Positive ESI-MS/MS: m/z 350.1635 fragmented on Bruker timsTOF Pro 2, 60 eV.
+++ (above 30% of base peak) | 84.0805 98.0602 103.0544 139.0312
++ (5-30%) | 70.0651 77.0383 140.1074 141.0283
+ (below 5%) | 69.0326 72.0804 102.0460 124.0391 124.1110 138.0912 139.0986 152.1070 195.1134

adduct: [M+H]+
neutral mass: 349.1557
precursor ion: C18H25ClN3O2+
fragments: 140.1074 C8H14NO+, 139.0312 C8H8Cl+, 103.0544 C8H7+, 98.0602 C5H8NO+, 84.0805 C5H10N+, 77.0383 C6H5+, 72.0804 C4H10N+, 70.0651 C4H8N+
diagnostic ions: 77.0383 = phenyl; 70.0651 = pyrrolinium (proline/pyrrolidine immonium)
formula: C18H24ClN3O2
rdbe: 8
groups: amide, urea, benzene ring, pyrrolidine, aryl chloride
smiles: CC(NC(=O)N1CCC(C(=O)N2CCCC2)C1)c1ccc(Cl)cc1
name: N-[(1R)-1-(4-chlorophenyl)ethyl]-3-(pyrrolidine-1-carbonyl)pyrrolidine-1-carboxamide
